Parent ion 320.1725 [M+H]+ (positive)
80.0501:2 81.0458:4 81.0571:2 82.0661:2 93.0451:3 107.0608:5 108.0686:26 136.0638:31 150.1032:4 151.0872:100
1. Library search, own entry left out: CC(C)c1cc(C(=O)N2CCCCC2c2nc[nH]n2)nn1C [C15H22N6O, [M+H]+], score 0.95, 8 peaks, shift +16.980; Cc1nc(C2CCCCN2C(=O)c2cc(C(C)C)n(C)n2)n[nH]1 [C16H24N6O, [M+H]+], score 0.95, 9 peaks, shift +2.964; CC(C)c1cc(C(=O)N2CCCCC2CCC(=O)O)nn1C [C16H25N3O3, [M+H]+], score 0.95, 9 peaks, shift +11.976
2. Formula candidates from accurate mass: C10H24F3N5OS (-0.4 ppm), C15H21N5O3 (+2.5 ppm), C15H21F4N3 (-6.1 ppm), C10H21F4N5O2 (+6.5 ppm), C12H25N5O3S (-8.1 ppm); 20 CHNOPSFCl formulas within 10 ppm
3. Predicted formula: C15H21N5O3
4. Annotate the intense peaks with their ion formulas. 151.0872 C8H11N2O+; 150.1032 C8H12N3+; 108.0686 C6H8N2+; 107.0608 C6H7N2+; 81.0458 C4H5N2+
5. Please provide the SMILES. CC(C)c1cc(C(=O)NC2COCC2Oc2cn[nH]c2)nn1C
6. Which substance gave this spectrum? 1-methyl-5-(propan-2-yl)-N-[(3S,4S)-4-(1H-pyrazol-4-yloxy)oxolan-3-yl]-1H-pyrazole-3-carboxamide
7. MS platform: Bruker timsTOF Pro 2
8. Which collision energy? 60 eV
9. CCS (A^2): 175.3
